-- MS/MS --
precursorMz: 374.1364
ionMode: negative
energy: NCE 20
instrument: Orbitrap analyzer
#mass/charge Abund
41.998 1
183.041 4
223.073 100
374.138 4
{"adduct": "[M-H]-", "formula": "C18H21N3O6", "fragments": "223.073 C10H11N2O4-, 183.041 C7H7N2O4-", "smiles": "c1(C(C)(C)NC(=O)OCc2ccccc2)nc(C(=O)OC)c(O)c(=O)n1C"}
